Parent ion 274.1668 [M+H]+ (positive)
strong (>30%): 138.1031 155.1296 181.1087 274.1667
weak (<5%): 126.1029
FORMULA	C14H19N5O
PRECURSOR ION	C14H20N5O+
FRAGMENTS	181.1087 C8H13N4O+; 155.1296 C7H15N4+; 138.1031 C7H12N3+
SMILES	C(NC(=O)Nc1ccccc1)c1nnc(C(C)C)n1C
INSTRUMENT	Bruker timsTOF Pro 2
COLLISION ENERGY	20 eV
CCS	168.7
